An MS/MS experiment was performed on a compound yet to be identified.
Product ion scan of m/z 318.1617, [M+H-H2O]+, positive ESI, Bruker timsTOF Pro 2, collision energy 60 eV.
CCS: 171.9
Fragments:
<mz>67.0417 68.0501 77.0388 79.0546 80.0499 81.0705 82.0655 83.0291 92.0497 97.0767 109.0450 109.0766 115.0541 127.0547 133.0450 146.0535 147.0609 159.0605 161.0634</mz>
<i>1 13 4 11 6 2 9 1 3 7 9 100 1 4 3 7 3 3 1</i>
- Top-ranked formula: C20H21N3O2
- Top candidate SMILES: O=C(NCC(=O)N1CCN(C2CC2)c2ccccc21)c1ccccc1
- What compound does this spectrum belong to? N-[2-(4-cyclopropyl-1,2,3,4-tetrahydroquinoxalin-1-yl)-2-oxoethyl]benzamide
